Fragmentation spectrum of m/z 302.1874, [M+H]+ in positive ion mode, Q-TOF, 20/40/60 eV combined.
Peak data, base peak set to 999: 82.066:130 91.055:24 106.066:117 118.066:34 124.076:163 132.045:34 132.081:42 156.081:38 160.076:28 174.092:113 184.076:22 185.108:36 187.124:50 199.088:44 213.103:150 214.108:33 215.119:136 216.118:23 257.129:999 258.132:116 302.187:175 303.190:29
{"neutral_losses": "C2H7N (dimethylamine or ethylamine) to 257.129", "formula": "C17H23N3O2", "smiles": "c1cccc(CNCC)c1NC(=O)C(C)c1c(C)noc1C"}
